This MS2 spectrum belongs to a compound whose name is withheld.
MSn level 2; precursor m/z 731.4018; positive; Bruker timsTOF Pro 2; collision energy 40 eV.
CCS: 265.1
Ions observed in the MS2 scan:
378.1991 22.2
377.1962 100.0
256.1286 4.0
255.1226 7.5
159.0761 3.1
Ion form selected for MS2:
[2M+Na]+
Annotate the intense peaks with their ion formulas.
255.1226 C12H16N4NaO+
Fragment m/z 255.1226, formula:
C12H16N4NaO+
MolecularFormula:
C20H26N4O2
Functional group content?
amide; benzene ring; pyrrolidine
Compound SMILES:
Cc1cccc(C)c1OCC(=O)N1CCCC1c1ccc(N(C)C)nn1
